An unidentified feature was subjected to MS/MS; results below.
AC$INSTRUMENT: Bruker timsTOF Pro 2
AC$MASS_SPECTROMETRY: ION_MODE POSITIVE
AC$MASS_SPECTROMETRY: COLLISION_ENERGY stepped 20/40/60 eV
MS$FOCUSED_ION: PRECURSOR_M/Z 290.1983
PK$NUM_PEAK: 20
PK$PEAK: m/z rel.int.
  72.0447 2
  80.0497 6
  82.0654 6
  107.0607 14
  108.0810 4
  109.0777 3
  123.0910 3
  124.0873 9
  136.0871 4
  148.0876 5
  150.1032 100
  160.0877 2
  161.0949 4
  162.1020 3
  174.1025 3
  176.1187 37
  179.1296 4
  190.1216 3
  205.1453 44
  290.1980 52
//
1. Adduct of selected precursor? [M+H]+
2. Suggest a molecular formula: C15H23N5O
3. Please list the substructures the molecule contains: amide; tertiary amine; aniline nitrogen; piperazine; pyrimidine
4. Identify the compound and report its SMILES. C(=O)(CN1CCN(c2ncc(C)c(C)n2)CC1)NCC=C
5. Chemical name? 2-[4-(4,5-dimethylpyrimidin-2-yl)piperazin-1-yl]-N-(prop-2-en-1-yl)acetamide
